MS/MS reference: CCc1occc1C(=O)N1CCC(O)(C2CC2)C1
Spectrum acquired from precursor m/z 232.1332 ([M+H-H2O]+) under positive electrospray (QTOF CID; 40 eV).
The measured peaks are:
123.045 = 100
108.021 = 17
80.026 = 12
95.050 = 6
CCS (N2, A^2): 156.9
